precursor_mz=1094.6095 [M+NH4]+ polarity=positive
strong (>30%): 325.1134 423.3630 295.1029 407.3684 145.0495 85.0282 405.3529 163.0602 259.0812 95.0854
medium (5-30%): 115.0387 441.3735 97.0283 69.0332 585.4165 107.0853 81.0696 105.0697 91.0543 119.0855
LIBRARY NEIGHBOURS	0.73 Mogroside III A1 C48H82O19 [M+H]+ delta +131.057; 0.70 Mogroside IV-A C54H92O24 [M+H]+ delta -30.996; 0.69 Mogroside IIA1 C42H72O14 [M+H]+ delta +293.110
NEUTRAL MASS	1076.5767
FORMULA	C53H88O22
FRAGMENTS	325.1134 C12H21O10+; 295.1029 C11H19O9+; 145.0495 C6H9O4+
CLASS	Terpene glycosides
SMILES	CC1(C)CCC2(COC3OC(CO)C(O)C(O)C3O)C(O)CC3(C)C(=CCC4C5(C)CCC(OC6OC(COC7OC(COC8OCC(O)C(O)C8O)C(O)C(O)C7O)C(O)C(O)C6O)C(C)(C)C5CCC43C)C2C1
INSTRUMENT	Orbitrap ID-X
COLLISION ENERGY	merged NCE 15/20/60
